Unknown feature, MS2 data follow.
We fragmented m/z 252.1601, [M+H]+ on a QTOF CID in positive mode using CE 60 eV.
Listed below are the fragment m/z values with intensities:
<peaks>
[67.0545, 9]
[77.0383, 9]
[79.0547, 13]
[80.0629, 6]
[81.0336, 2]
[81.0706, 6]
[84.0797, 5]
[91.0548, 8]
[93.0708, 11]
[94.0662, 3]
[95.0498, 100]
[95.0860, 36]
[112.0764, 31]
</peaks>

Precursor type [M+H]+; M(neutral) = 252.1601 - 1.0073 = 251.1528 Da.
Entry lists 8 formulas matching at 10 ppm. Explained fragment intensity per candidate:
C7H21N7OS 0.0 ppm, 39%
C11H22FNO4 -1.8 ppm, 53%
C14H21NO3 +2.7 ppm, 100%
C12H18FN5 -7.2 ppm, 45%
C7H18FN7O2 +8.8 ppm, 90%
The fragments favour C14H21NO3 (+2.7 ppm; RDBE 5).
Consistent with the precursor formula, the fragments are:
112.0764 C6H10NO+, loss of C8H12O2
95.0860 C7H11+, loss of C7H11NO3
95.0498 C6H7O+, loss of C8H15NO2
93.0708 C7H9+, loss of C7H13NO3
91.0548 C7H7+, loss of C7H15NO3
81.0706 C6H9+, loss of C8H13NO3
79.0547 C6H7+, loss of C8H15NO3
77.0383 C6H5+, loss of C8H17NO3
67.0545 C5H7+, loss of C9H15NO3
These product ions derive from O=C(CC1=CCCCC1)NC1CCCC1C(=O)O, molecular formula C14H21NO3.
